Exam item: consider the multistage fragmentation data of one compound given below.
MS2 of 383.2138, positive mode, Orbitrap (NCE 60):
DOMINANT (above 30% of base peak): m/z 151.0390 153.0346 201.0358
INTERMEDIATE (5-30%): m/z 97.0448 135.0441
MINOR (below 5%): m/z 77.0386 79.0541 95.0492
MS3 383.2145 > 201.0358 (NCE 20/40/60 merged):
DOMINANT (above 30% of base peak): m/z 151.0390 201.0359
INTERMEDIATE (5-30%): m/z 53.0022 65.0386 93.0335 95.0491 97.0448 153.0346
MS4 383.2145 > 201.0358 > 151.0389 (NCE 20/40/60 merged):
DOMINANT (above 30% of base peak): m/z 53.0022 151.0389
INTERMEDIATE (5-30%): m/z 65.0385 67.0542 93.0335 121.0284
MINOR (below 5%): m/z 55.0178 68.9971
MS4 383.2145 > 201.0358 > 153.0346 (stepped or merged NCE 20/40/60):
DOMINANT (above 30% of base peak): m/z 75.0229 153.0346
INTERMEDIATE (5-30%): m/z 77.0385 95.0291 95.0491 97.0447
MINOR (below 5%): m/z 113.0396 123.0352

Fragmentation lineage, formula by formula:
C20H29F2N2O3+ -(C11H22N2)-> C9H7F2O3+ -(CF2)-> C8H7O3+
C20H29F2N2O3+ -(C11H22N2)-> C9H7F2O3+ -(CHFO)-> C8H6FO2+
Adduct	[M+H]+
Formula	C20H28F2N2O3
Smiles	FC(F)Oc1cc2c(cc1CNC1CCC(N3CCCCC3)CC1)OCO2
